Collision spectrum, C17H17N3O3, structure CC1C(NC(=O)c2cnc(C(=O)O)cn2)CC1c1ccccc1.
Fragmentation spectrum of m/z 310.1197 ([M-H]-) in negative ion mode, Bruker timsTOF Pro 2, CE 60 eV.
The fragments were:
**tall (above 30% of base peak)** 79.031 122.035
**medium (5-30%)** 65.016 92.025 95.025 95.033 120.020
**short (below 5%)** 119.047
CCS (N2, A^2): 190.5
